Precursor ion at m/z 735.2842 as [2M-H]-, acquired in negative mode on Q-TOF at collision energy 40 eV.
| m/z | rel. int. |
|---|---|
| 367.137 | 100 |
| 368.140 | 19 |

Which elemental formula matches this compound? C20H18F2N4O
Annotated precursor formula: C40H35F4N8O2-
Which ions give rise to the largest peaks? 367.137 C20H17F2N4O-
